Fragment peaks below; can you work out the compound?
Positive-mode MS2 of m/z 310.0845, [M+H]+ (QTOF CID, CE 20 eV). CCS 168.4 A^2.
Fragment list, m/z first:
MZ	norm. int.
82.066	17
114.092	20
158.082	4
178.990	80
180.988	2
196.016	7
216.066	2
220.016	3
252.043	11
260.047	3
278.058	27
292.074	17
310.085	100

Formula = C15H16ClNO4
Smiles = COC1CC(CO)N(C(=O)c2oc3ccccc3c2Cl)C1
Name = [(2S,4R)-1-(3-chloro-1-benzofuran-2-carbonyl)-4-methoxypyrrolidin-2-yl]methanol
